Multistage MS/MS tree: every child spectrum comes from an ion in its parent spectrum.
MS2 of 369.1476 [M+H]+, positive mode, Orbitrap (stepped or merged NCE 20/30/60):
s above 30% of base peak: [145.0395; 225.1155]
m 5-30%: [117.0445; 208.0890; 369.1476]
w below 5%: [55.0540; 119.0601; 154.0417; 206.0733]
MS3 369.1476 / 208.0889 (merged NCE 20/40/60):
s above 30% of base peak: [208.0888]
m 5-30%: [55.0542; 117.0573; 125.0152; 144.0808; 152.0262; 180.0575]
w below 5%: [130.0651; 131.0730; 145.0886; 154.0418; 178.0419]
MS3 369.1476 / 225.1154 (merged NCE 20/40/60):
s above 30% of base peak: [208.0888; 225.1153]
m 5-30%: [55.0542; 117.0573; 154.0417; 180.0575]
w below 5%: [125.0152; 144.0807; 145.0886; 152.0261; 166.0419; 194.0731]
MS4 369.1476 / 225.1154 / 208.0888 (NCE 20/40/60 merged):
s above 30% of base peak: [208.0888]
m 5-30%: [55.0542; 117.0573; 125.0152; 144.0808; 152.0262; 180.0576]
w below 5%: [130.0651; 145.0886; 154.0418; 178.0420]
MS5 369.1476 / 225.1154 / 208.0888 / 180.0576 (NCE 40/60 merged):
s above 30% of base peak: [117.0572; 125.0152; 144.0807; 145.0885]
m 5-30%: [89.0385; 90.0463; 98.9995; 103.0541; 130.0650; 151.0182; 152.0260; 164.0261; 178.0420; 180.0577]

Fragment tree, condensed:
C20H22ClN4O+, minus C8H7N3O gives C12H15ClN+
C20H22ClN4O+, minus C8H4N2O gives C12H18ClN2+, minus H3N gives C12H15ClN+, minus C2H4 gives C10H11ClN+
What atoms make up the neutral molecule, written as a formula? C20H21ClN4O
2D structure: Cc1ccc(Cl)cc1N1CCC(CNC(=O)c2c[nH]c3ncccc23)C1
